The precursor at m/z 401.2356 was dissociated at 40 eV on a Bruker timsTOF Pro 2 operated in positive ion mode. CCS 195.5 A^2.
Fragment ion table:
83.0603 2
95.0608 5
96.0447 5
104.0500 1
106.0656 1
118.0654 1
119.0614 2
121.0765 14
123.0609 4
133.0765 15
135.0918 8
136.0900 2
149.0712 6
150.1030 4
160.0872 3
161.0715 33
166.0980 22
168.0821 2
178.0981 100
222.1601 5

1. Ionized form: [M+H]+
2. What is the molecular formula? C22H29FN4O2
3. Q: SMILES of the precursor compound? CC(C(=O)NCC1CC(=O)N(C(C)(C)C)C1c1cnn(C)c1)c1ccccc1F
